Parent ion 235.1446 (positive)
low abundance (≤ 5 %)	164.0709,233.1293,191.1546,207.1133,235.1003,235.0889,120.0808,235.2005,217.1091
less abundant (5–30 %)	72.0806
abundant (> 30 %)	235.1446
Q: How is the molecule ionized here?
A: [M+H]+
Q: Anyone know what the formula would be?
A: C13H18N2O2
Q: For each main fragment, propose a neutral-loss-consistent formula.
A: 72.0806 C4H10N+
Q: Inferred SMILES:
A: CCN1CCN(c2ccc(C(=O)O)cc2)CC1
Q: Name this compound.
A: 4-(4-ETHYLPIPERAZIN-1-YL)BENZOIC ACID
Q: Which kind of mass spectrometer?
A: Orbitrap ID-X
Q: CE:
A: NCE 20
